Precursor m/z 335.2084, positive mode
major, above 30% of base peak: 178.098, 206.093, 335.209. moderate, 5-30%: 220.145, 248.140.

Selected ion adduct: [M+H]+
Formula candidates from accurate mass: C17H26N4O3 (+1.9 ppm), C11H27N8O2P (+5.0 ppm), C17H26F4N2 (-6.2 ppm), C13H22N10O (+9.9 ppm); 21 CHNOPSFCl formulas within 10 ppm
Empirical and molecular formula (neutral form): C17H26N4O3
What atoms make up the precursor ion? C17H27N4O3+
What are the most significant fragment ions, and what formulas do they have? 248.140 C13H18N3O2+, 220.145 C12H18N3O+, 206.093 C10H12N3O2+, 178.098 C9H12N3O+
What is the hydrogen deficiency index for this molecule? 7
Top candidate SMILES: CC(C)n1nccc1C(=O)N1CCCCC1C(=O)N1CCOCC1
Instrument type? Bruker timsTOF Pro 2
CE: 20 eV
CCS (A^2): 179.8
